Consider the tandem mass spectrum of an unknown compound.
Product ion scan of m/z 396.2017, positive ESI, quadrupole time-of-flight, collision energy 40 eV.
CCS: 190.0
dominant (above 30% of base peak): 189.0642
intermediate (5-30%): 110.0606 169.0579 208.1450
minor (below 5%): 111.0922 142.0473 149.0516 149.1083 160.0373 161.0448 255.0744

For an [M+H]+ ion, the uncharged species has mass 396.2017 - 1.0073 = 395.1944 Da.
We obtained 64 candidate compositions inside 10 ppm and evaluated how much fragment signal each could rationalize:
C16H34ClN5S2 0.0 ppm, 99%
C16H25F4N5O2 0.0 ppm, 99%
C19H24F3N5O +2.9 ppm, 100%
C21H25N5O3 -3.3 ppm, 99%
C17H29N7S2 +4.6 ppm, 99%
C19H24F3N5O is favoured by the fragmentation data (+2.9 ppm; RDBE 9).
Assign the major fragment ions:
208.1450 C11H18N3O+, loss of C8H7F3N2
189.0642 C8H8F3N2+, loss of C11H17N3O
160.0373 C7H5F3N+, loss of C12H20N4O
110.0606 C6H8NO+, loss of C13H17F3N4
Substructures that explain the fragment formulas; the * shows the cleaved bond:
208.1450 *C1CC(=O)N(C)C1c1c(C)nn(C)c1C
189.0642 *CNCc1ncccc1C(F)(F)F
160.0373 *Cc1ncccc1C(F)(F)F
110.0606 *CC1CC(=O)N(C)C1*
Solution: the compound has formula C19H24F3N5O and SMILES Cc1nn(C)c(C)c1C1C(CNCc2ncccc2C(F)(F)F)CC(=O)N1C.
